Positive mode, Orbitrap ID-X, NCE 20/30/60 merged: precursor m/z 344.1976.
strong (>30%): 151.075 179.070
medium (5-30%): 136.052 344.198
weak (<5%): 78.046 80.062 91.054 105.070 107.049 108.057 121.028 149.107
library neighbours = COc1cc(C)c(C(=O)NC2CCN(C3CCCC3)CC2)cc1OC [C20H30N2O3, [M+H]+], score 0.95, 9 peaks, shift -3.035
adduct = [M+H]+
formula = C19H25N3O3
smiles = COc1cc(C)c(C(=O)N2CCCC2c2c(C)n[nH]c2C)cc1OC
